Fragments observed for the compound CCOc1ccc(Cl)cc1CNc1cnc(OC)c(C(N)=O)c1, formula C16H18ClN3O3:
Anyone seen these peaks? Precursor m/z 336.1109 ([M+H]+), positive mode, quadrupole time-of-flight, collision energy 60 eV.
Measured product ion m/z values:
+++ (> 30 %)	125.016,77.039,89.039,141.011,105.070
++ (5–30 %)	125.071,113.016,99.000,121.040,90.046,215.037,168.069,80.049,219.032,231.032,203.038,107.061,204.023
